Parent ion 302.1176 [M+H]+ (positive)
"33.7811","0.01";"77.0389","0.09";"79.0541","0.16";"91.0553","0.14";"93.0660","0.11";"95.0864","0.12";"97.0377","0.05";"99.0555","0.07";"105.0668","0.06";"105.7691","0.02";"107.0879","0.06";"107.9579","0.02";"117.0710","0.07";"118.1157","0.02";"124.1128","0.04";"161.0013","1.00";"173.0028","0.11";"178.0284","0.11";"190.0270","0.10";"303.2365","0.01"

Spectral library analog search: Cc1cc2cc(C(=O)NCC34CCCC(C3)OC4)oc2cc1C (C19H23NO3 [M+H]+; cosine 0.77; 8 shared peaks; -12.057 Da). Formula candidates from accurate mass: C13H15N7S (-2.1 ppm), C12H19N3O4S (+2.3 ppm), C8H18F2N5O3P (-4.0 ppm), C15H15F4NO (+4.5 ppm); 42 CHNOPSFCl formulas within 10 ppm. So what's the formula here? C12H19N3O4S. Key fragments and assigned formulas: 161.0013 C4H5N2O3S+; 91.0553 C7H7+; 79.0541 C6H7+. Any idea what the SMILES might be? Cc1onc(N)c1S(=O)(=O)NCCC1CC2CCC1O2. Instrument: Bruker timsTOF Pro 2. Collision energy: 40 eV. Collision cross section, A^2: 193.6.
